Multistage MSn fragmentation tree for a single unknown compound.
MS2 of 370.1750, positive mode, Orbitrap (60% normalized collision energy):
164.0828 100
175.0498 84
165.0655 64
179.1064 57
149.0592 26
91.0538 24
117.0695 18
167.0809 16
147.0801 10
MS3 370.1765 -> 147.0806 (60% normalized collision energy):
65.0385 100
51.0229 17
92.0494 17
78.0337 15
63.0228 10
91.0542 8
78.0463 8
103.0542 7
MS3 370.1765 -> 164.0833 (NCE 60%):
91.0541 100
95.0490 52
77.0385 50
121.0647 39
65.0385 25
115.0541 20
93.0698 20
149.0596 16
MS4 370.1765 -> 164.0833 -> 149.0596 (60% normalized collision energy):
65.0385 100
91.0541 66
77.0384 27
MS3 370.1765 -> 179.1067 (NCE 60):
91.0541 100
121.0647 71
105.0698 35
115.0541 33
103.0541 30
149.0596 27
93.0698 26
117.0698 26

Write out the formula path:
C20H24N3O4+ -(C10H13N3O3)-> C10H11O+
C20H24N3O4+ -(C10H12N3O2)-> C10H12O2+ -(CH3)-> C9H9O2+
C20H24N3O4+ -(C9H9N3O2)-> C11H15O2+
Q: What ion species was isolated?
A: [M+H]+
Q: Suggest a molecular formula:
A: C20H23N3O4
Q: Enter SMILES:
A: COc1cc(C)c(C(C)NC(=O)c2ccc3[nH]c(=O)n(C)c3c2)cc1OC
Q: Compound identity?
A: N-[1-(4,5-dimethoxy-2-methylphenyl)ethyl]-3-methyl-2-oxo-2,3-dihydro-1H-1,3-benzodiazole-5-carboxamide
